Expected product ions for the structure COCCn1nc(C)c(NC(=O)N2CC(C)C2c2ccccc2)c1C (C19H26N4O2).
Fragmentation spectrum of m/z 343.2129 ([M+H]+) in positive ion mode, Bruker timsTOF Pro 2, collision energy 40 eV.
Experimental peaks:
95.061 2 C5H7N2+
121.040 2 C6H5N2O+
121.076 3 C7H9N2+
123.056 4 C6H7N2O+
138.067 6 C6H8N3O+
164.082 74 C8H10N3O+
168.114 4 C8H14N3O+
196.109 100 C9H14N3O2+
